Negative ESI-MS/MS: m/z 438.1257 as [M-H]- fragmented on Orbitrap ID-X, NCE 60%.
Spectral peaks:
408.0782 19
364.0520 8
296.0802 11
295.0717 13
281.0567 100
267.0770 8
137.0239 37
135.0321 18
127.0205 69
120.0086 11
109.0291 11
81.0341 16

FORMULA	C21H21N5O4S
SMILES	CCc1nnc2sc(-c3ccc(NC(=O)c4cc(OC)c(OC)c(OC)c4)cc3)nn12
